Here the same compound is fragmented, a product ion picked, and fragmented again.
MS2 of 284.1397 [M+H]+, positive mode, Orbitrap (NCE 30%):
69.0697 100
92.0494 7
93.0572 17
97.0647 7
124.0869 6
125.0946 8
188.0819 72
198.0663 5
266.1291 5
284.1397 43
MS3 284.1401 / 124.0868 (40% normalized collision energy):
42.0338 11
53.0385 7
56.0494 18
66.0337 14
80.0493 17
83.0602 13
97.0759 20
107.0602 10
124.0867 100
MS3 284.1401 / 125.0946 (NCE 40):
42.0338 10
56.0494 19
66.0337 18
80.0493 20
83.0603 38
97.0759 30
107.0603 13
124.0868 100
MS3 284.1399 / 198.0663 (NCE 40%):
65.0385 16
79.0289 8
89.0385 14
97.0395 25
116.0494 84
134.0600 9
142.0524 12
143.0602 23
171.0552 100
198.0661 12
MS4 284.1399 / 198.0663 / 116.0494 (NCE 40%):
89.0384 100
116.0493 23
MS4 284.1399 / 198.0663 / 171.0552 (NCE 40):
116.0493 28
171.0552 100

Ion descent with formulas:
C16H18N3O2+, minus C5H10O gives C11H8N3O+, minus C3H2N2O gives C8H6N+
C16H18N3O2+, minus C5H10O gives C11H8N3O+, minus CHN gives C10H7N2O+
{"formula": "C16H17N3O2", "smiles": "O=C(Nc1ccc(Oc2cnccn2)cc1)C1CCCC1"}
